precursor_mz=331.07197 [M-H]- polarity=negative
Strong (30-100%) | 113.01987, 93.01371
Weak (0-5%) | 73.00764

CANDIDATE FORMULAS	C9H10F2N8O4 (-0.2 ppm), C17H14F2N2OS (-0.7 ppm), C10H14FN6O4P (-1.7 ppm), C11H17Cl2F3N4 (+3.0 ppm), C12H23ClFO3PS (+4.3 ppm); 48 CHNOPSFCl formulas within 5 ppm
FORMULA	C17H14F2N2OS
SMILES	CC1CCc2sc(NC(=O)c3c(F)cccc3F)c(C#N)c2C1
INSTRUMENT	Orbitrap ID-X
COLLISION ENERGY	60% (normalized)
